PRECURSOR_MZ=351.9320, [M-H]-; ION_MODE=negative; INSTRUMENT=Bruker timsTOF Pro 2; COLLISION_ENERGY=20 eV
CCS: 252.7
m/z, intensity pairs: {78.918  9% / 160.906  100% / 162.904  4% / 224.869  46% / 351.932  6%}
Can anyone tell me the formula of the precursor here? C10H11BrNO4S2-. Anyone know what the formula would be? C10H12BrNO4S2. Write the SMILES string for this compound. CC1CCN(S(=O)(=O)c2sccc2Br)C1C(=O)O.
